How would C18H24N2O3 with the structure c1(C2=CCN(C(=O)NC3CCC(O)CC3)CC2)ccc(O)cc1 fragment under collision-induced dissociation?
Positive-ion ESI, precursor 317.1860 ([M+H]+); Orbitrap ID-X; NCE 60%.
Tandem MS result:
ProductMz	I(rel)	annotation
42.0339	100	C2H4N+
56.0496	95	C3H6N+
79.0544	30	C6H7+
81.0700	82	C6H9+
91.0544	13	C7H7+
96.0810	40	C6H10N+
107.0495	31	C7H7O+
147.0810	30	C10H11O+
